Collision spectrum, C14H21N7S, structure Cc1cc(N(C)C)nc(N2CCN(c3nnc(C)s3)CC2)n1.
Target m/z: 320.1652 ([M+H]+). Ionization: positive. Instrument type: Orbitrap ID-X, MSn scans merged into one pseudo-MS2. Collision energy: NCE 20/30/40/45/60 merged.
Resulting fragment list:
| m/z | Intensität | Zuordnung |
| ---: | ---: | ---: |
| 68.0494 | 0.03 | C4H6N+ |
| 70.0650 | 0.02 | C4H8N+ |
| 71.9901 | 0.04 |  |
| 80.0493 | 0.04 |  |
| 95.0602 | 0.07 | C5H7N2+ |
| 107.0602 | 0.10 | C6H7N2+ |
| 109.0759 | 0.06 |  |
| 115.0541 | 0.04 |  |
| 121.0645 | 0.06 |  |
| 136.0867 | 0.03 | C7H10N3+ |
| 142.0431 | 0.13 | C5H8N3S+ |
| 144.0568 | 0.03 |  |
| 144.0806 | 0.13 |  |
| 154.0973 | 0.07 |  |
| 168.0588 | 0.05 | C7H10N3S+ |
| 177.0913 | 0.08 |  |
| 179.1290 | 1.00 | C9H15N4+ |
| 205.1447 | 0.28 | C11H17N4+ |
| 264.1277 | 0.07 |  |
| 320.1650 | 0.44 | C14H22N7S+ |
